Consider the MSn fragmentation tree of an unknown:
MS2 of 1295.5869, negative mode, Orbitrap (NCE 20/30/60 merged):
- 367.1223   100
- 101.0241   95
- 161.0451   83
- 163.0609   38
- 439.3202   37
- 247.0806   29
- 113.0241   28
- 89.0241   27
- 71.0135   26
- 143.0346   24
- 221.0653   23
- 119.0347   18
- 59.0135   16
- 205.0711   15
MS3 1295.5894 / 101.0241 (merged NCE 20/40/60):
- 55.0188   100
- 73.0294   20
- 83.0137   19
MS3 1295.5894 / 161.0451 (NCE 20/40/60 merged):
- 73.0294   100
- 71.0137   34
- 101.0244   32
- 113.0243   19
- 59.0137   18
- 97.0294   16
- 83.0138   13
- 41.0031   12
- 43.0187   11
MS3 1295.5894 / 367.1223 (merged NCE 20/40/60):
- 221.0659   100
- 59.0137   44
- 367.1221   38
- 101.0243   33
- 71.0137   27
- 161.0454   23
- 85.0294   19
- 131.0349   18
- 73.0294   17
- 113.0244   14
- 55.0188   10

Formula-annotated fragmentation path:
C60H95O30-, minus C56H90O27 gives C4H5O3-
C60H95O30-, minus C54H86O25 gives C6H9O5-
C60H95O30-, minus C46H72O19 gives C14H23O11-
- Anyone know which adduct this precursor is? [M-H]-
- Molecular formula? C60H96O30
- Resolved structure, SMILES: CC12CC(O)C(OC3OC(CO)C(O)C(O)C3O)C(C)(C(=O)O)C1CCC1(C)C2CC=C2C3CC(C)(C)CCC3(C(=O)OC3OC(COC4OC(CO)C(OC5OC(C)C(O)C(O)C5O)C(O)C4O)C(O)C(O)C3OC3OC(CO)C(O)C(O)C3O)CCC21C
